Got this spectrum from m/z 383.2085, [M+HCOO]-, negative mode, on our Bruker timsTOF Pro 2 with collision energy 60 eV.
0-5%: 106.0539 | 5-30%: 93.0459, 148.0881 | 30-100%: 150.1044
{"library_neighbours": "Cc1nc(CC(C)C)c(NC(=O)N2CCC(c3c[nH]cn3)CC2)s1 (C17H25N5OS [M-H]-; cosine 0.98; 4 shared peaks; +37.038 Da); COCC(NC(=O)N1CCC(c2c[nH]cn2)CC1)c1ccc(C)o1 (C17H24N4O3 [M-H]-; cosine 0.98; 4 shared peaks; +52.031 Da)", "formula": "C20H26N4O", "fragments": "150.1044 C8H12N3-; 148.0881 C8H10N3-; 106.0539 C6H6N2-; 93.0459 C5H5N2-", "smiles": "O=C(NC(c1ccccc1)C1CCC1)N1CCC(c2c[nH]cn2)CC1", "name": "N-[cyclobutyl(phenyl)methyl]-4-(1H-imidazol-4-yl)piperidine-1-carboxamide"}
